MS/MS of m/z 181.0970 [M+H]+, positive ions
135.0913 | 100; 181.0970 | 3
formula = C9H12N2O2
fragments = 135.0913 C8H11N2+
neutral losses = CH2O2 (formic acid (or H2O + CO)) to 135.0913
name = 2-(4,5,6,7-tetrahydro-1H-indazol-3-yl)acetic acid
smiles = O=C(O)Cc1n[nH]c2c1CCCC2
instrument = Orbitrap ID-X
collision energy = 30% (normalized)
